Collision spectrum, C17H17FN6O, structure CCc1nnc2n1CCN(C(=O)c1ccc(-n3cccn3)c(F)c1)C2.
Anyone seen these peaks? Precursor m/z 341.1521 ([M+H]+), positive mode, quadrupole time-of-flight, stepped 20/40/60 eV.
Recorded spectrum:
S (> 30 %): 161.051; 189.046; 341.153
M (5–30 %): 107.029; 133.045; 134.040; 135.039; 141.045
Collision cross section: 186.1
